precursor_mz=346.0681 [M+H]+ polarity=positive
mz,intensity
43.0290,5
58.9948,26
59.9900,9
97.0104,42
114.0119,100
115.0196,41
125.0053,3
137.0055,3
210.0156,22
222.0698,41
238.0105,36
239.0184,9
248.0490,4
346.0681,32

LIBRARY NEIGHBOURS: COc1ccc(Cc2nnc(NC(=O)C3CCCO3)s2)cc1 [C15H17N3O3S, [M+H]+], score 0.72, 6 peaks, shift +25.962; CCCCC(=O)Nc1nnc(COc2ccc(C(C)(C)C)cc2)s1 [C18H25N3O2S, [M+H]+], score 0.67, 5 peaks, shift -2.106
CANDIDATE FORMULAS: C16H15N3O2S2 (+0.7 ppm), C9H13ClN9O2P (-2.9 ppm), C9H13F2N3O9 (-3.4 ppm), C10H17FNO9P (-4.8 ppm); 52 CHNOPSFCl formulas within 5 ppm
FORMULA: C16H15N3O2S2
PRECURSOR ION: C16H16N3O2S2+
SMILES: c1cc(OCc2nnc(NC(=O)Cc3cccs3)s2)ccc1C
INSTRUMENT: Orbitrap ID-X
COLLISION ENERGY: merged NCE 20/30/60
